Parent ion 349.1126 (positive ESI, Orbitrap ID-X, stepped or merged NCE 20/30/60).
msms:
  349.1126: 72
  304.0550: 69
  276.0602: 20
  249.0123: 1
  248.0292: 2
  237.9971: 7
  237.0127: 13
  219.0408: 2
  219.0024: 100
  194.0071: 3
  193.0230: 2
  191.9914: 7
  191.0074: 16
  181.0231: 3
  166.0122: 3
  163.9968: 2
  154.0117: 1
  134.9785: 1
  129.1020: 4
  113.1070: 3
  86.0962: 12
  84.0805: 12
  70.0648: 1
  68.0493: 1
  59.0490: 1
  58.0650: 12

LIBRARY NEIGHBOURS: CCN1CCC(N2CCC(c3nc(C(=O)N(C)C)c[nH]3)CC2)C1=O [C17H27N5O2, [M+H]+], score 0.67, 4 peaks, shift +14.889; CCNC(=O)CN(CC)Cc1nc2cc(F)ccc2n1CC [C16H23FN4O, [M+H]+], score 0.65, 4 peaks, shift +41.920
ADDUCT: [M+H]+
CANDIDATE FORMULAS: C16H17FN4O2S (-0.9 ppm), C8H19ClF2N8OS (-1.7 ppm), C11H20F3N2O5P (-2.5 ppm), C11H12N10O4 (+2.9 ppm), C13H24ClF2O4P (-4.5 ppm); 49 CHNOPSFCl formulas within 5 ppm
FORMULA: C16H17FN4O2S
FRAGMENTS: 304.0550 C14H11FN3O2S+, 276.0602 C13H11FN3OS+, 219.0024 C10H4FN2OS+, 191.9914 C9H3FNOS+, 191.0074 C9H4FN2S+, 86.0962 C5H12N+, 84.0805 C5H10N+, 58.0650 C3H8N+
SMILES: CN(C)CCCN(C(=O)c1ccno1)c1nc2ccc(F)cc2s1
